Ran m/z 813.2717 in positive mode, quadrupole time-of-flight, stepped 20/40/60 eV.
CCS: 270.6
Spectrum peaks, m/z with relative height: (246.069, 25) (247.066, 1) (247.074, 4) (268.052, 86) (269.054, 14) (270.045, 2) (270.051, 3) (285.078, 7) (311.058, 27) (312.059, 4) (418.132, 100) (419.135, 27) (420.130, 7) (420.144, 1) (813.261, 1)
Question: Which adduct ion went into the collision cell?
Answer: [2M+Na]+
Question: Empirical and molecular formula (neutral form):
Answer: C20H21N5O2S
Question: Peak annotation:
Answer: 285.078 C12H14N4NaOS+; 268.052 C12H11N3NaOS+
Question: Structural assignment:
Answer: CCn1c(SCC(=O)NC(=O)NCc2ccccc2)nnc1-c1ccccc1
